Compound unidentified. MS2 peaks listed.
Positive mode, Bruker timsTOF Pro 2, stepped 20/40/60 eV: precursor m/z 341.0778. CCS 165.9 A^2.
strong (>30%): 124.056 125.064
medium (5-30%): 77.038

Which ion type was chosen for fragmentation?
[M+H]+
Proposed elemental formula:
C15H14F2N2O3S
Deduced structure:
CC(=O)Nc1cc(S(=O)(=O)N(C)c2ccccc2F)ccc1F
